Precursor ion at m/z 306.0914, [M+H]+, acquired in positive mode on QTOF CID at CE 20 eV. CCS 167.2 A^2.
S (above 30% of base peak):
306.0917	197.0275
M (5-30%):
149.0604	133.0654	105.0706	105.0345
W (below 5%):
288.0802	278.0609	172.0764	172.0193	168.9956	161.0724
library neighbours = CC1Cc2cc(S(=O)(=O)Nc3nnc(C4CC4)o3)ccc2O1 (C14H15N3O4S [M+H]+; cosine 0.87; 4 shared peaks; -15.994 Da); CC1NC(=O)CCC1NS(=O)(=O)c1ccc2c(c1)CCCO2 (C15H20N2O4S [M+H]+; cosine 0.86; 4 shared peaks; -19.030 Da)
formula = C14H15N3O3S
groups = sulfonamide, benzene ring
smiles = Cc1cnc(NS(=O)(=O)c2cccc3c2OCCC3)cn1
name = N-(5-methylpyrazin-2-yl)-3,4-dihydro-2H-1-benzopyran-8-sulfonamide
